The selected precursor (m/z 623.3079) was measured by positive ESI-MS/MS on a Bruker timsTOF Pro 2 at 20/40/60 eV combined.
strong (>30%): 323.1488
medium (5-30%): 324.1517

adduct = [2M+Na]+
neutral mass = 300.1586
formula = C16H20N4O2
fragments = 323.1488 C16H20N4NaO2+
rdbe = 9
